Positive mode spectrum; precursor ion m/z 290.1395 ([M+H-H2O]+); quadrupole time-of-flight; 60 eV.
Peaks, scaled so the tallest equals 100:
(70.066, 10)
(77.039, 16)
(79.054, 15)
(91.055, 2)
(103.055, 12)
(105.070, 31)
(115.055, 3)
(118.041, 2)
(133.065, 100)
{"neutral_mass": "307.1420", "precursor_ion": "C16H20NO4+", "fragments": "133.065 C9H9O+, 115.055 C9H7+, 105.070 C8H9+, 103.055 C8H7+, 79.054 C6H7+, 77.039 C6H5+, 70.066 C4H8N+", "diagnostic_ions": "77.039 = phenyl", "formula": "C16H21NO5", "rdbe": "7", "groups": "carboxylic acid; amide; methoxy; benzene ring; piperidine", "smiles": "COc1ccccc1OCCC(=O)N1CCCC(C(=O)O)C1"}
